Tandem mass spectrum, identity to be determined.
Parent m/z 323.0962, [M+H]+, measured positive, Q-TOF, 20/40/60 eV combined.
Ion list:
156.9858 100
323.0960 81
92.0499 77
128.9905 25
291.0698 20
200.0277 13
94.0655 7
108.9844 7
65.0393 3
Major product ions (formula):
291.0698 C15H13ClFN2O+, 200.0277 C9H8ClFNO+, 156.9858 C7H3ClFO+, 128.9905 C6H3ClF+, 92.0499 C6H6N+
Formula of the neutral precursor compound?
C16H16ClFN2O2
Which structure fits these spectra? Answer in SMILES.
COCCN(Cc1cccnc1)C(=O)c1ccc(Cl)cc1F
